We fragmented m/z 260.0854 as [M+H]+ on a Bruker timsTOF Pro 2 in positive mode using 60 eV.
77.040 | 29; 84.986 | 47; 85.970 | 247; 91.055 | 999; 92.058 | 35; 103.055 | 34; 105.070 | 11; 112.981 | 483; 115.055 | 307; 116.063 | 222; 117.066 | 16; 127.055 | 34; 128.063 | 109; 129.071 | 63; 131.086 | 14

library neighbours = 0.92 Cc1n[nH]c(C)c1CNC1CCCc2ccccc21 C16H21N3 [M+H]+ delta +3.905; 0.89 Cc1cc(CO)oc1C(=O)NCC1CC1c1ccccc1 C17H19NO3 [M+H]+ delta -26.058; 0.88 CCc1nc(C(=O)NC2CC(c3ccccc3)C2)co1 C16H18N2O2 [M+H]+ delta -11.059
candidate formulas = C13H13N3OS (+0.7 ppm), C10H14FN3O2S (-3.7 ppm), C7H16Cl2FN5 (+5.6 ppm), C10H11F6N (-5.6 ppm), C5H12ClF2N7O (+8.2 ppm); 25 CHNOPSFCl formulas within 10 ppm
formula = C13H13N3OS
precursor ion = C13H14N3OS+
fragments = 129.071 C10H9+; 128.063 C10H8+; 116.063 C9H8+; 115.055 C9H7+; 112.981 C3HN2OS+; 103.055 C8H7+; 91.055 C7H7+; 84.986 C2HN2S+
diagnostic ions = 91.055 = benzyl/tropylium; 77.040 = phenyl
smiles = O=C(c1cnsn1)N1CCCC1c1ccccc1
